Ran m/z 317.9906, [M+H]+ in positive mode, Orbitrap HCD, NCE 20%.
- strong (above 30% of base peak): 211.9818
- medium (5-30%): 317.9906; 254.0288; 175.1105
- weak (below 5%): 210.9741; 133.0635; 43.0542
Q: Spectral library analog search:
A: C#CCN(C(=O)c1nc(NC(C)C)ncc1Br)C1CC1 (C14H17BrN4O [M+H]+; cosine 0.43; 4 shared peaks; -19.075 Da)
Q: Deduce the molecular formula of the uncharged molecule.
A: C10H12BrN3O2S
Q: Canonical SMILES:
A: CC(C)S(=O)(=O)n1c(N)nc2ccc(Br)cc21
Q: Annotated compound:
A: 6-bromo-1-(isopropylsulfonyl)-1H-benzimidazol-2-amine
